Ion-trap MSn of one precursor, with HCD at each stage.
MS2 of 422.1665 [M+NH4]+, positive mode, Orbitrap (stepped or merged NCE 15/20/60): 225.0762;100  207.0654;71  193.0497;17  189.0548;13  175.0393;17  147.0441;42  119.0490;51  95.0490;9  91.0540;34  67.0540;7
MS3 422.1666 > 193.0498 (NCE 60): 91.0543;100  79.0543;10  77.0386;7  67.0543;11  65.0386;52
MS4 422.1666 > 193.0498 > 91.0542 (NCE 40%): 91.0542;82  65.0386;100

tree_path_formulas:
C17H28NO11+ -(C7H19NO7)-> C10H9O4+ -(C3H2O4)-> C7H7+
formula	C17H24O11
class	Terpene glycosides
np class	Terpenoids > Monoterpenoids > Iridoids monoterpenoids
name	Gardenoside
smiles	COC(=O)C1=COC(OC2OC(CO)C(O)C(O)C2O)C2C1C=CC2(O)CO
